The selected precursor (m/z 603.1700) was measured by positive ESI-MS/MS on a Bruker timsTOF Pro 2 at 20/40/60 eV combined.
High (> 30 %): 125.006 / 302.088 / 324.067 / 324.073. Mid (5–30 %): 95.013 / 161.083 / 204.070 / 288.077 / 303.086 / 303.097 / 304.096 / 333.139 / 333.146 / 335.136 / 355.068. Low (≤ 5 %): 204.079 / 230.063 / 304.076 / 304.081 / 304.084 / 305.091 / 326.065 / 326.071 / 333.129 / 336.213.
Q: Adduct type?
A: [2M+H]+
Q: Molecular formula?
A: C13H19NO3S2
Q: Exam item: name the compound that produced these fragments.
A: 4-(ethanesulfonyl)-1-(5-methylthiophene-2-carbonyl)piperidine
Q: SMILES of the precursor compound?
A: CCS(=O)(=O)C1CCN(C(=O)c2ccc(C)s2)CC1
